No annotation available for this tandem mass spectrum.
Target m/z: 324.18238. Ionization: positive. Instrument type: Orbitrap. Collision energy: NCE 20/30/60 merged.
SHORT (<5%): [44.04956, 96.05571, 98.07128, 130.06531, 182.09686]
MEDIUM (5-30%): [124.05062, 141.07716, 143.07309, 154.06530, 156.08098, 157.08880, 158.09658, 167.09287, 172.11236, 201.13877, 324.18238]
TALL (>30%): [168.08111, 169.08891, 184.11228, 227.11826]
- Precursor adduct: [M+H]+
- Which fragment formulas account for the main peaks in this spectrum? 227.11826 C14H15N2O+, 184.11228 C13H14N+, 168.08111 C12H10N+
- Loss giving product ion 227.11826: C4H7N3
- Formula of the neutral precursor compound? C18H21N5O
- Rings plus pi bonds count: 11
- SMILES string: CC1=Nc2ccccc2C12CCN(C(=O)Nc1cnn(C)c1)CC2
